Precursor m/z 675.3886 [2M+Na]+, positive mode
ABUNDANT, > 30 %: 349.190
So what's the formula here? C20H26N2O2
Formula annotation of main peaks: 349.190 C20H26N2NaO2+
Instrument: Bruker timsTOF Pro 2
Energy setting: 60 eV
Collision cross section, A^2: 253.4
